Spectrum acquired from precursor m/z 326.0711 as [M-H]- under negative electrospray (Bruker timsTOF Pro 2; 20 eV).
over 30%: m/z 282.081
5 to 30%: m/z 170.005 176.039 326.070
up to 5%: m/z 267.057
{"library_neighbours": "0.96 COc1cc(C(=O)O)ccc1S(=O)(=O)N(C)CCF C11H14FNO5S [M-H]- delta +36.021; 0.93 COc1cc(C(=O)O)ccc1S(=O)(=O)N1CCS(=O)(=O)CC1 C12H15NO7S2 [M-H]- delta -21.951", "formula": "C14H17NO6S", "fragments": "282.081 C13H16NO4S-, 176.039 C6H10NO3S-, 170.005 C7H6O3S-", "groups": "carboxylic acid; methoxy; sulfonamide; benzene ring", "smiles": "O=S(=O)(c1ccc(C(=O)O)cc1OC)N(C1CC1)C1COC1"}
